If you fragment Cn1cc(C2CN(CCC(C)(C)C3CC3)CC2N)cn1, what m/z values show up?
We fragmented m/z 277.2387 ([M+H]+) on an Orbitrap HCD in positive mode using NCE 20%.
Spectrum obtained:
m/z	Relative (%)	assignment
140.1433	3	C9H18N+
179.1291	13	C9H15N4+
260.2121	19	C16H26N3+
277.2388	100	C16H29N4+
